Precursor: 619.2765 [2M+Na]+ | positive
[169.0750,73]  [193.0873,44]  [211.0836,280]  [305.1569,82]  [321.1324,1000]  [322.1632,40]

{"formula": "C16H18N4O2", "fragments": "321.1324 C16H18N4NaO2+, 211.0836 C11H12N2NaO+, 169.0750 C11H9N2+", "smiles": "CC1CC(=O)Nc2ccccc2N1Cc1nc(C2CC2)no1", "instrument": "Bruker timsTOF Pro 2", "collision_energy": "40 eV", "ccs": "241.0"}
